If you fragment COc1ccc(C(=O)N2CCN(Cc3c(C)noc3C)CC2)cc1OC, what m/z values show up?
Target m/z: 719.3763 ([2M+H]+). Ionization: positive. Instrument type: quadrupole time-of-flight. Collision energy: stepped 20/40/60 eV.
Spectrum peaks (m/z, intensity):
#mz|int [%]
110.061|10
165.056|100
251.139|34
360.193|80
CCS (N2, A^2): 279.4
